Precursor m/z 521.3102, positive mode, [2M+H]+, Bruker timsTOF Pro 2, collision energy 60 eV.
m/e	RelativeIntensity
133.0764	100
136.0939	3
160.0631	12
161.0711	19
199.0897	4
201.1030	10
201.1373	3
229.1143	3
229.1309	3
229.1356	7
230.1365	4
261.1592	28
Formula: C15H20N2O2
Precursor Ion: C30H41N4O4+
Smiles: COC1(CC(=O)Nc2ccc3c(c2)CCN3)CCC1
